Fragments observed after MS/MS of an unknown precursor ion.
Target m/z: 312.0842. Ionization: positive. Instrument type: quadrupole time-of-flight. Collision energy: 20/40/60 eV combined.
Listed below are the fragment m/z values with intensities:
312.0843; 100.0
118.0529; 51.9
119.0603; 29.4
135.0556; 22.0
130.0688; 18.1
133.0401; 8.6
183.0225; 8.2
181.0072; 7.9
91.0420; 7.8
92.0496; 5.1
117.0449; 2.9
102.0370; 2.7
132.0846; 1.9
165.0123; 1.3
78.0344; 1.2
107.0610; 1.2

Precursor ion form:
[M+H]+
State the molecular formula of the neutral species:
C13H17N3O2S2
Chemical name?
2,2-dimethyl-4-{1H-pyrrolo[2,3-b]pyridine-3-sulfonyl}thiomorpholine
Structure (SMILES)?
CC1(C)CN(S(=O)(=O)c2c[nH]c3ncccc23)CCS1
